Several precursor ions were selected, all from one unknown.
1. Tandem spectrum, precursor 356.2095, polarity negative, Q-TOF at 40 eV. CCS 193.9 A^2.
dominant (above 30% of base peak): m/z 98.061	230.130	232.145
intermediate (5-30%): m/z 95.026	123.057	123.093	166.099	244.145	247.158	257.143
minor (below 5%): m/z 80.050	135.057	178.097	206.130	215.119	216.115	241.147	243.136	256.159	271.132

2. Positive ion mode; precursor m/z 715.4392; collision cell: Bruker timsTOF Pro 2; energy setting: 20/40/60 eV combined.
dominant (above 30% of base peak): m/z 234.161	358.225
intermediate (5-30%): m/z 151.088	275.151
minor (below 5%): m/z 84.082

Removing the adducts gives 357.2168 from 356.2095 as [M-H]-; 357.2160 from 715.4392 as [2M+H]+.
Provide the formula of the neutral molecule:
C19H27N5O2
Annotate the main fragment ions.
from the [2M+H]+ precursor, 358.225 C19H28N5O2+; 234.161 C13H20N3O+; 151.088 C8H11N2O+; 84.082 C5H10N+
Structural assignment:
o1c(C2CCC2)nnc1C1CCCCN1C(=O)c1cc(C(C)(C)C)n[nH]1
What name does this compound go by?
1-(3-tert-butyl-1H-pyrazole-5-carbonyl)-2-(5-cyclobutyl-1,3,4-oxadiazol-2-yl)piperidine
